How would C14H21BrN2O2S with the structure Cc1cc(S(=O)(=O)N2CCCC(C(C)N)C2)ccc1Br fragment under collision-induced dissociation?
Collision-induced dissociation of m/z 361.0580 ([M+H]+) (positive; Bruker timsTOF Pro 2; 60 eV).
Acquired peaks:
strong (>30%): 90.0477 168.9655
medium (5-30%): 89.0399 96.0826
